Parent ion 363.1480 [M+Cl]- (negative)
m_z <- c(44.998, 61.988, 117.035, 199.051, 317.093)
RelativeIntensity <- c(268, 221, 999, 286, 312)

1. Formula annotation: C19H24N2O3
2. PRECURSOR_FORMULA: C19H24ClN2O3-
3. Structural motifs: amide, benzene ring
4. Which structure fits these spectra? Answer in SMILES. C1CCOc2ccc(NC(=O)C(CC(C)C)n3cccc3)cc2O1
5. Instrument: Orbitrap ID-X, MSn scans merged into one pseudo-MS2
6. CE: stepped or merged NCE 15/20/40/60
